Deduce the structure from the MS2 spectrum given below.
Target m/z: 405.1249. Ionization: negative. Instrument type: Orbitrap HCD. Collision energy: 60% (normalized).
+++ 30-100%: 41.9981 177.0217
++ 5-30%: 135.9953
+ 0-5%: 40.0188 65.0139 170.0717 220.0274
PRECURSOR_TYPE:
[M-H]-
Q: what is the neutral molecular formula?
C21H19ClN6O
Suggested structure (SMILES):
O=C(c1cc(-c2ccc(Cl)cc2)n[nH]1)N1CCCC(c2nnc3ccccn23)C1
